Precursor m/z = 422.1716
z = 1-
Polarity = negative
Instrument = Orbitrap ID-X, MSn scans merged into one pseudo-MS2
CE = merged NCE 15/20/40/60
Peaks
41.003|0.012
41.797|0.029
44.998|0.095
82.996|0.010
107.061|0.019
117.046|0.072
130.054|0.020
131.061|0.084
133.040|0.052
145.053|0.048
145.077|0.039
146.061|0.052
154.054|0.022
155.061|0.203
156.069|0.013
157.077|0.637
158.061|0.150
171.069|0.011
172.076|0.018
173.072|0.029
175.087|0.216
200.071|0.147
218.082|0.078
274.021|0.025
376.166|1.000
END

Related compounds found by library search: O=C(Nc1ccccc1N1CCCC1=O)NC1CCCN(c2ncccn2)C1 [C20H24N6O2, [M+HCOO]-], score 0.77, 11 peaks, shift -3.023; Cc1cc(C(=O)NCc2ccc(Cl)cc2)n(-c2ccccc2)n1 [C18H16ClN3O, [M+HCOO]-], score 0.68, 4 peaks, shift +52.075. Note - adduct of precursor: [M+HCOO]-. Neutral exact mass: 377.1739. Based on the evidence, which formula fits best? C22H23N3O3. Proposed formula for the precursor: C23H24N3O5-. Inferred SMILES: C(CCC(=O)Nc1ccccc1N1CCCC1=O)c1ccc2c(c1)CC(=O)N2.
